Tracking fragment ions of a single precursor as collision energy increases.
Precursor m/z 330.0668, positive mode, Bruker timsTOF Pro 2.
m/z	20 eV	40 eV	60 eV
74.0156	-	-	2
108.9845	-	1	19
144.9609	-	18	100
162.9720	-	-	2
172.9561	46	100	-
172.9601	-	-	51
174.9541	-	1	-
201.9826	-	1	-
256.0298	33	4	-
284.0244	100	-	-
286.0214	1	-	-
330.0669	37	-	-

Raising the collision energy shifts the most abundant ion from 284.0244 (C13H12Cl2NO2+) to 144.9609 (C6H3Cl2+).
1. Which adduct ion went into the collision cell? [M+H]+
2. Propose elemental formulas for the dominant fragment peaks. 284.0244 C13H12Cl2NO2+, 256.0298 C12H12Cl2NO+, 172.9561 C7H3Cl2O+, 144.9609 C6H3Cl2+, 108.9845 C6H2Cl+
3. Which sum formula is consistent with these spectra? C15H17Cl2NO3
4. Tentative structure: CCOC(=O)C1CCCN(C(=O)c2cc(Cl)cc(Cl)c2)C1
